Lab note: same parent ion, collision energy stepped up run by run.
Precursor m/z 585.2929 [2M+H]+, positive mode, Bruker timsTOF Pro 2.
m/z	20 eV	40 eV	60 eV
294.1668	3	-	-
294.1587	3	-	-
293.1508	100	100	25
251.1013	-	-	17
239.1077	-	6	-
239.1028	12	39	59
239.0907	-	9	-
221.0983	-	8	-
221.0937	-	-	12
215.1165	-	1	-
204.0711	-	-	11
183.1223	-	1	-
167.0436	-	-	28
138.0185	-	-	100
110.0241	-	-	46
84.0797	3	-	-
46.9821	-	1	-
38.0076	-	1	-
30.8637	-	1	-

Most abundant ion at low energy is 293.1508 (C15H21N2O4+); at high energy it is 138.0185 (C6H4NO3+).
formula: C15H20N2O4
smiles: O=C(c1cc(O)cc(O)n1)N1CCCC(OCC2CC2)C1
name: 6-[3-(cyclopropylmethoxy)piperidine-1-carbonyl]pyridine-2,4-diol
